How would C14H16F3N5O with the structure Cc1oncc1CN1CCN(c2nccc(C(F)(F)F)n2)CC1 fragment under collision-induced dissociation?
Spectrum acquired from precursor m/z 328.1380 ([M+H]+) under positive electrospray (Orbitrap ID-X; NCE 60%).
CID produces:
0-5%:
45.033 97.076 [C5H9N2+] 170.052 [C7H6F2N3+] 216.074 [C9H9F3N3+] 232.069
5-30%:
43.018 68.049 [C4H6N+] 161.032 [C6H4F3N2+] 188.043 [C7H5F3N3+]
30-100%:
54.034 [C3H4N+] 96.044 [C5H6NO+] 190.059 [C7H7F3N3+]
